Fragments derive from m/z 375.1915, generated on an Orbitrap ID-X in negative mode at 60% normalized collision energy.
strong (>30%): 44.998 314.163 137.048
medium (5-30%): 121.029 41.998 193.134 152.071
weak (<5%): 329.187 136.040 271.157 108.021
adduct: [M+HCOO]-
formula: C19H26N2O3
smiles: COc1ccc(CNC(=O)NC23CC4CC(CC(C4)C2)C3)cc1O
